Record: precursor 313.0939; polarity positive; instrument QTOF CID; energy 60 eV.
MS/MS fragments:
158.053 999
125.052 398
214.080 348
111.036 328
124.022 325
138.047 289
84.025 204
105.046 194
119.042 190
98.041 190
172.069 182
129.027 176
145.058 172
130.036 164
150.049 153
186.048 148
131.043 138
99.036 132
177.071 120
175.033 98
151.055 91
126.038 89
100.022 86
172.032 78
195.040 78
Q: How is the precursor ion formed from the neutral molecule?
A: [M+H]+
Q: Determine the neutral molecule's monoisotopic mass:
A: 312.0856
Q: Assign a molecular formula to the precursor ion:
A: C13H15F2N4OS+
Q: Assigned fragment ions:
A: 214.080 C9H10F2N3O+, 186.048 C7H6F2N3O+, 172.069 C7H8F2N3+, 158.053 C6H6F2N3+, 131.043 C5H5F2N2+, 129.027 C5H3F2N2+
Q: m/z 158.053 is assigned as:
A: C6H6F2N3+
Q: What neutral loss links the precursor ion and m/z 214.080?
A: C4H5NS
Q: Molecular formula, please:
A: C13H14F2N4OS
Q: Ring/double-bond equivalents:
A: 8
Q: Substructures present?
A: aniline nitrogen, morpholine, thiazole, pyrimidine
Q: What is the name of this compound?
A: 4-[6-(difluoromethyl)pyrimidin-4-yl]-2-(4-methyl-1,3-thiazol-2-yl)morpholine
Q: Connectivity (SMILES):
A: C(F)(F)c1cc(N2CCOC(c3nc(C)cs3)C2)ncn1
